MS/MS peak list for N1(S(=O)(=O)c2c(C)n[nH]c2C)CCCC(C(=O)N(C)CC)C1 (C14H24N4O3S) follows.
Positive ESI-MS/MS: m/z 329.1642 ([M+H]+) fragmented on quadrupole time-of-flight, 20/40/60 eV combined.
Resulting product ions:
	82.0657 82 [C5H8N+]
	84.0811 544 [C5H10N+]
	159.0227 1000
	161.0184 62
	171.1500 79 [C9H19N2O+]
	188.0496 85
	190.1344 111
	205.1012 73 [C8H17N2O2S+]
	233.0958 575 [C9H17N2O3S+]
	242.0961 567 [C10H16N3O2S+]
	270.0911 262 [C11H16N3O3S+]
	329.1652 991 [C14H25N4O3S+]
Collision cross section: 171.7
